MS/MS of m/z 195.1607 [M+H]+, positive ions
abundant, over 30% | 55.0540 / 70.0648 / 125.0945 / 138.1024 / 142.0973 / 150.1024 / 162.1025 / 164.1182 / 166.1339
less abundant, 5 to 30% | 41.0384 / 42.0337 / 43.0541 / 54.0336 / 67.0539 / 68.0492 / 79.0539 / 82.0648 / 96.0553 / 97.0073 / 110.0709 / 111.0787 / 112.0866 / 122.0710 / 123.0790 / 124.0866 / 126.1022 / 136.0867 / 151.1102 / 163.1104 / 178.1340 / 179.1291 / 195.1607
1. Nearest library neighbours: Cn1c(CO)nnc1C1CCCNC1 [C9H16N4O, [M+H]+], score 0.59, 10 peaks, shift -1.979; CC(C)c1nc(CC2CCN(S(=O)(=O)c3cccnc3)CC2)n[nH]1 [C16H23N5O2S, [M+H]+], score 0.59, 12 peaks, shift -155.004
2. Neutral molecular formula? C10H18N4
3. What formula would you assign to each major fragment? 166.1339 C9H16N3+, 164.1182 C9H14N3+, 162.1025 C9H12N3+, 125.0945 C6H11N3+, 70.0648 C4H8N+
4. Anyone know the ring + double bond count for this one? 4
5. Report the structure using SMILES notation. C(N)C1CCc2nnc(C(C)C)n2C1
6. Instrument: Orbitrap ID-X
7. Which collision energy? NCE 60%
